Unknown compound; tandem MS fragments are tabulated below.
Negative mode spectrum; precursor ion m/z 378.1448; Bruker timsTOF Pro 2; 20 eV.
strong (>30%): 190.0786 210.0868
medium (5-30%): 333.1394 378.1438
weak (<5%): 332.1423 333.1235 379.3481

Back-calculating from [M+HCOO]-, 378.1448 - 44.9982 yields a neutral mass of 333.1466 Da.
Of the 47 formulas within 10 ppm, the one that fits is C15H19F4N3O (+0.5 ppm, RDBE 6).
Candidate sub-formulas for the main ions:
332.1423 C15H18F4N3O-, loss of formic acid from the adduct (CH2O2)
210.0868 C7H11F3N3O-, loss of C9H9FO2
Parts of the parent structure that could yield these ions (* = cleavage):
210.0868 *NC(=O)NC1CCN(CC(F)(F)F)C1
Best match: FC(F)(F)CN1CCC(NC(=O)NCCc2ccccc2F)C1 [C15H19F4N3O]
